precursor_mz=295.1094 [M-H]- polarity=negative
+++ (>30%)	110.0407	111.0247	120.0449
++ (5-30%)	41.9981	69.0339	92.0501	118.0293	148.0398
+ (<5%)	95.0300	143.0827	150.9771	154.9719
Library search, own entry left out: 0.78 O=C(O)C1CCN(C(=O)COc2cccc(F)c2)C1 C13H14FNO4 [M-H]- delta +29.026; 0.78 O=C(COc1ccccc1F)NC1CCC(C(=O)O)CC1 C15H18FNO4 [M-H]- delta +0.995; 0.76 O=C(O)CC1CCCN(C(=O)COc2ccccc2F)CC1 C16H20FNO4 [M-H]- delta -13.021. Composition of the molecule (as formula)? C14H17FN2O4. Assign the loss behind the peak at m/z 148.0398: C6H10FNO2. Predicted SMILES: NC(=O)C1(O)CCN(C(=O)COc2ccccc2F)CC1. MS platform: Orbitrap ID-X. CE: 60% (normalized).
